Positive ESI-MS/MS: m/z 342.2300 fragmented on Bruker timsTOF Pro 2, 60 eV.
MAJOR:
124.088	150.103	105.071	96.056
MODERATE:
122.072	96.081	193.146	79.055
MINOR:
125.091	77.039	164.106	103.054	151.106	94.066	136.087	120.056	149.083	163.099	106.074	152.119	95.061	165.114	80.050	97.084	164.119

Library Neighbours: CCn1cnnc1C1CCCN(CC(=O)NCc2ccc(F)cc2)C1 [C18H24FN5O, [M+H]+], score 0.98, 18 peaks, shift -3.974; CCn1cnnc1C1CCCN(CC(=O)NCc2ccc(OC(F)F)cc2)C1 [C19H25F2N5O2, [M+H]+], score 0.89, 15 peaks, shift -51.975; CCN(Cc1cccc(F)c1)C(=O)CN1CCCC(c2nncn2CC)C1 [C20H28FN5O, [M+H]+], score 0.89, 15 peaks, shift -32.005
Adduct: [M+H]+
Candidate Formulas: C17H32N3O2P (-1.4 ppm), C18H32ClN3O (-2.0 ppm), C19H27N5O (+3.4 ppm); 17 CHNOPSFCl formulas within 10 ppm
Formula: C19H27N5O
Groups: amide, tertiary amine, benzene ring, piperidine
Smiles: CCn1cnnc1C1CCCN(CC(=O)NCc2ccc(C)cc2)C1
Name: 2-[3-(4-ethyl-4H-1,2,4-triazol-3-yl)piperidin-1-yl]-N-[(4-methylphenyl)methyl]acetamide
